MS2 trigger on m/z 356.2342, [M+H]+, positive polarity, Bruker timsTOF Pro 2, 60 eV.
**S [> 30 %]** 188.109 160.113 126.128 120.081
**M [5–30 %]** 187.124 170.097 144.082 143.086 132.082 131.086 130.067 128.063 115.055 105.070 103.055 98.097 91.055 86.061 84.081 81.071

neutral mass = 355.2260
precursor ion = C21H30N3O2+
fragments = 188.109 C12H14NO+; 170.097 C12H12N+; 160.113 C11H14N+; 132.082 C9H10N+; 126.128 C8H16N+; 120.081 C8H10N+; 105.070 C8H9+; 91.055 C7H7+
diagnostic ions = 91.055 = benzyl/tropylium
formula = C21H29N3O2
rdbe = 9
groups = lactam; urea; benzene ring; piperidine
smiles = O=C1CCCN1CC(NC(=O)N1CCC2(CCC2)CC1)c1ccccc1
